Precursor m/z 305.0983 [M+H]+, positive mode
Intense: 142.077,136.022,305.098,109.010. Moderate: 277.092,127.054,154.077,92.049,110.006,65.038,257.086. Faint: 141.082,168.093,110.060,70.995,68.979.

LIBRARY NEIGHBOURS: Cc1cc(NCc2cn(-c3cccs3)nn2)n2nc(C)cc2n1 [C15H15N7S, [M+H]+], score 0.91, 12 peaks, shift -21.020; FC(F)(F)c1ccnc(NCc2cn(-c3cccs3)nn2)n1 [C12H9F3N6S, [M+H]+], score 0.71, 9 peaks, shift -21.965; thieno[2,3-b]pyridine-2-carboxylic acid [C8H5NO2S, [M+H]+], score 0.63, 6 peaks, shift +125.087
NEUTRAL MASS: 304.0906
CANDIDATE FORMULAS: C17H14F2O3 (-0.3 ppm), C13H13FN6S (+1.2 ppm), C12H18ClFN4S (-4.8 ppm); 32 CHNOPSFCl formulas within 5 ppm
FORMULA: C13H13FN6S
FRAGMENTS: 154.077 C7H9FN3+, 142.077 C6H9FN3+, 92.049 C6H6N+
SMILES: CCc1ncnc(NCc2cn(-c3cccs3)nn2)c1F
INSTRUMENT: Orbitrap ID-X
COLLISION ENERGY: NCE 20/30/60 merged
